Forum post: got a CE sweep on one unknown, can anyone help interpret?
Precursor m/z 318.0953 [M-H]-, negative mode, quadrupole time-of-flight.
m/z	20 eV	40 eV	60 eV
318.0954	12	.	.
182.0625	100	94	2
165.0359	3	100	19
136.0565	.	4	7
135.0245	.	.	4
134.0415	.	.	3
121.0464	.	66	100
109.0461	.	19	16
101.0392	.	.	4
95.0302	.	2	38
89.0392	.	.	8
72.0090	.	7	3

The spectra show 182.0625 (C9H9FNO2-) as the strongest signal at low energy, with 121.0464 (C8H6F-) taking its place at high energy.
fragments: 182.0625 C9H9FNO2-, 165.0359 C9H6FO2-, 121.0464 C8H6F-, 109.0461 C7H6F-, 95.0302 C6H4F-
formula: C17H15F2NO3
smiles: O=C(Cc1cccc(F)c1)NC(Cc1ccc(F)cc1)C(=O)O
